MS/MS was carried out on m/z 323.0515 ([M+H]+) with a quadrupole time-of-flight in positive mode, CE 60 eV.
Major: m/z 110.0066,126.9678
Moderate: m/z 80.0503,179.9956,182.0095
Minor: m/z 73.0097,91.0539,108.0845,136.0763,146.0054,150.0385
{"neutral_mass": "322.0446", "fragments": "182.0095 C8H8NS2+; 110.0066 C5H4NS+; 80.0503 C5H6N+", "formula": "C14H14N2O3S2", "rdbe": "9", "groups": "carboxylic acid, amide, pyrrolidine, thiophene, thiazole", "smiles": "s1c(-c2cccs2)nc(C)c1C(=O)N1CCCC1C(=O)O", "name": "1-[4-methyl-2-(thiophen-2-yl)-1,3-thiazole-5-carbonyl]pyrrolidine-2-carboxylic acid"}
